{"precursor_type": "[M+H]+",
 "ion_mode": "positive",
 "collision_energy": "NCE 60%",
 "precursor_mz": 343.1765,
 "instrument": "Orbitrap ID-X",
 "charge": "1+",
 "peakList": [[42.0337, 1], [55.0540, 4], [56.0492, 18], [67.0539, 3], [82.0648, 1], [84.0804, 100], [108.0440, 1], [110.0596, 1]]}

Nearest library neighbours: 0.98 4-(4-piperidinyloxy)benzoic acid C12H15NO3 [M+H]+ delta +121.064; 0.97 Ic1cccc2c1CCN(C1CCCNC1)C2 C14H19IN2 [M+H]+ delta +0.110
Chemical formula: C18H22N4O3
Inferred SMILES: CCOc1ccc(NC(=O)N2CCCC(Oc3ncccn3)C2)cc1
